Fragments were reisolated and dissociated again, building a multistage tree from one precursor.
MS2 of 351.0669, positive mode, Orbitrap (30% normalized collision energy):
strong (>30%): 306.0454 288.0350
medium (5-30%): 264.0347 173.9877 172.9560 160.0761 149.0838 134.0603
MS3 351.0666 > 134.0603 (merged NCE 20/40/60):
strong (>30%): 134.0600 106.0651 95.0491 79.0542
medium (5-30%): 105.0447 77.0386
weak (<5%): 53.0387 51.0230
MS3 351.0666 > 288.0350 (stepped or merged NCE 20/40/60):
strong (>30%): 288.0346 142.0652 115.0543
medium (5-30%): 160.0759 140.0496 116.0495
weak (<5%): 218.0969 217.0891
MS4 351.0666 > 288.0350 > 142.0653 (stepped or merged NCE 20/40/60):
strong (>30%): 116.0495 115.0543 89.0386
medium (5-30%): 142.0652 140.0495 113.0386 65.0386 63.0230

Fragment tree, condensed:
C17H17Cl2N2O2+ -(C9H9Cl2NO)-> C8H8NO+
C17H17Cl2N2O2+ -(CH5NO2)-> C16H12Cl2N+ -(C6H4Cl2)-> C10H8N+
Adduct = [M+H]+
Formula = C17H16Cl2N2O2
Name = loviride
Smiles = CC(=O)c1ccc(C)cc1NC(C(N)=O)c1c(Cl)cccc1Cl
